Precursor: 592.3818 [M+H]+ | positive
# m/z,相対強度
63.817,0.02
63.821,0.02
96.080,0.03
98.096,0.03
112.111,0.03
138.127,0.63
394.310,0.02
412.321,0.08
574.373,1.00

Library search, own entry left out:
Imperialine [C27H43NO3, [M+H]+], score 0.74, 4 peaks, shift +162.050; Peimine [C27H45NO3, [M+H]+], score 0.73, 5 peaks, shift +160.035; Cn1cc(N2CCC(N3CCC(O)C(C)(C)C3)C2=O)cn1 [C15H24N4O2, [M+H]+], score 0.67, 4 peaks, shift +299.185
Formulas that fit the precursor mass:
C32H53F4NO2S (+2.0 ppm), C26H56ClF2N5O3S (-2.6 ppm), C22H54FN9O4S2 (+3.6 ppm), C26H54Cl2F3N7 (-4.2 ppm), C33H53NO8 (-4.4 ppm); 87 CHNOPSFCl formulas within 5 ppm
Give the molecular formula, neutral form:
C33H53NO8
Annotated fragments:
574.373 C33H52NO7+, 412.321 C27H42NO2+, 138.127 C9H16N+
Chemical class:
Lipids and lipid-like molecules / Steroids and steroid derivatives
Give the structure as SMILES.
CC1CCC2N(C1)CC1C3CC4C(CC(=O)C5CC(OC6OC(CO)C(O)C(O)C6O)CCC54C)C3CCC1C2(C)O
Structure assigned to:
Imperialine 3-beta-D-glucoside
Usual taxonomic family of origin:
Liliaceae
Instrument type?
Orbitrap ID-X
CE:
60% (normalized)
